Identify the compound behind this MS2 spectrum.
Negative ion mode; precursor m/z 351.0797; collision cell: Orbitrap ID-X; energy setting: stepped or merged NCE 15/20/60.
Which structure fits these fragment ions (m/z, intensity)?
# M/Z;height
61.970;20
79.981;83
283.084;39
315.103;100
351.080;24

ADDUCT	[M+Cl]-
NEUTRAL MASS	316.1093
PRECURSOR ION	C13H20ClN2O5S-
FRAGMENTS	315.103 C13H19N2O5S-
NEUTRAL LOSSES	ClH (hydrogen chloride) to 315.103
FORMULA	C13H20N2O5S
RDBE	5
SMILES	CCC1(NC(=O)c2cc(S(N)(=O)=O)c(C)o2)CCOCC1
